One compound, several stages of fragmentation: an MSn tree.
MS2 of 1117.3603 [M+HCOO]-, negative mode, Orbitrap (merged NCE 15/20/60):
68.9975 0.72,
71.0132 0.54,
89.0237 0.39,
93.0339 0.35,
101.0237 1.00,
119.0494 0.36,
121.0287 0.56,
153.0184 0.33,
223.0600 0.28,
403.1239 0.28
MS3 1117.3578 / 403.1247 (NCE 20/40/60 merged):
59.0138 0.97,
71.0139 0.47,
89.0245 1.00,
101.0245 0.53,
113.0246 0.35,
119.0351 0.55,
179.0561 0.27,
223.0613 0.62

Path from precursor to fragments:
C49H65O29-, minus C32H42O18 gives C17H23O11-
1. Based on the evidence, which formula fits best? C48H64O27
2. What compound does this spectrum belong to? Oleonuezhenide
3. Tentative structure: CC=C1C(OC2OC(CO)C(O)C(O)C2O)OC=C(C(=O)OC)C1CC(=O)OCC1OC(OCCc2ccc(O)cc2)C(OC(=O)CC2C(C(=O)OC)=COC(OC3OC(CO)C(O)C(O)C3O)C2=CC)C(O)C1O
